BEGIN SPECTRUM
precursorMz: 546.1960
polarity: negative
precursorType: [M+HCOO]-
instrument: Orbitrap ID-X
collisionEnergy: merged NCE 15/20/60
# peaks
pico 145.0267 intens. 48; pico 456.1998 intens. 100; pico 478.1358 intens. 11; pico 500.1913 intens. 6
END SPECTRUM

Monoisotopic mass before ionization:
501.1988
Based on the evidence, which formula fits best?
C25H26F3N5O3
Assigned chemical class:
Anilides
Please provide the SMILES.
CN(C)c1nc(Cc2ccc(NC(=O)c3ccc(C(F)(F)F)cc3)cc2)nc(N(C)C)c1CC(=O)O
